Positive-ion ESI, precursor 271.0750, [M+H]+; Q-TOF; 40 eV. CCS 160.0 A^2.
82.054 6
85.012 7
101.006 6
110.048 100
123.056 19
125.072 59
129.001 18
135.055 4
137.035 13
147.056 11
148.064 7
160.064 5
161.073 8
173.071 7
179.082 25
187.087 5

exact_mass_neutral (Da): 270.0674
Possible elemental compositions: C11H14N2O4S (+1.1 ppm), C8H13ClF2N4O2 (-6.6 ppm), C17H9F3 (+7.7 ppm), C9H11FN6OS (-8.1 ppm), C13H12F2O4 (-9.8 ppm); 40 CHNOPSFCl formulas within 10 ppm
MolecularFormula: C11H14N2O4S
Precursor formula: C11H15N2O4S+
What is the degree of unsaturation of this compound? 6
What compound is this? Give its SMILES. COc1ncccc1NC(=O)C1CCS(=O)(=O)C1
